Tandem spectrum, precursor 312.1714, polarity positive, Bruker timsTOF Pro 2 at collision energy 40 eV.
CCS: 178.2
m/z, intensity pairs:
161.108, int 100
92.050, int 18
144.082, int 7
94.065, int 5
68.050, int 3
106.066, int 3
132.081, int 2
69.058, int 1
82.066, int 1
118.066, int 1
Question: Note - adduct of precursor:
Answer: [M+H]+
Question: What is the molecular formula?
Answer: C18H21N3O2
Question: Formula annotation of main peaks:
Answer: 161.108 C10H13N2+; 144.082 C10H10N+; 94.065 C6H8N+; 92.050 C6H6N+
Question: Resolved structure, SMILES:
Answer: COc1ccc(NC(=O)C2CCCN2Cc2ccccn2)cc1
